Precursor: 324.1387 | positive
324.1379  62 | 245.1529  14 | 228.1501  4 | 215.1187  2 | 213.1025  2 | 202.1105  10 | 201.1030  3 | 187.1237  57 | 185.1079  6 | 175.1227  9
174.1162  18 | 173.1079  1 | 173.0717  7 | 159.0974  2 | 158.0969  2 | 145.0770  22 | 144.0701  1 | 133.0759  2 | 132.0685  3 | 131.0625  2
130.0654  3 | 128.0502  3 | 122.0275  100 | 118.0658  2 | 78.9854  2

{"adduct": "[M+H]+", "neutral_mass": "323.1304", "formula": "C15H21N3O3S", "fragments": "187.1237 C12H15N2+; 145.0770 C9H9N2+; 122.0275 C3H8NO2S+", "smiles": "C(C)Cn1ccc2ccc(NC(=O)CN(C)S(C)(=O)=O)cc21", "instrument": "Bruker timsTOF Pro 2", "collision_energy": "20/40/60 eV combined", "ccs": "178.2"}
